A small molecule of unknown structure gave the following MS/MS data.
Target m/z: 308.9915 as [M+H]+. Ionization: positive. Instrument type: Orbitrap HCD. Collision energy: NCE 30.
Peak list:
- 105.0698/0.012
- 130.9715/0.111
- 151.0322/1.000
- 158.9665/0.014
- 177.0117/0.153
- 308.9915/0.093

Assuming [M+H]+, what neutral mass results? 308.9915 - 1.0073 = 307.9842 Da.
Got 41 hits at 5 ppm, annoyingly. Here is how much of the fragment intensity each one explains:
C12H9N2O2PS2 -0.3 ppm, 100%
C12H11Cl2FO2S +0.5 ppm, 100%
C13H9ClN2OS2 -0.8 ppm, 100%
Although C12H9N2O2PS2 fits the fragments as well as C13H9ClN2OS2 does, the formula is C13H9ClN2OS2 (-0.8 ppm, RDBE 10).
Fragment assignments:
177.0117 C8H5N2OS+, loss of C5H5ClS
151.0322 C7H7N2S+, loss of C6H3ClOS
130.9715 C5H4ClS+, loss of C8H6N2OS
Bond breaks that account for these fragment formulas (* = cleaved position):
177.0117 *C(=O)Nc1nc2ccccc2s1
151.0322 *Nc1nc2ccccc2s1
130.9715 *Cc1ccc(Cl)s1
Taken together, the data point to O=C(Cc1ccc(Cl)s1)Nc1nc2ccccc2s1 (C13H9ClN2OS2).
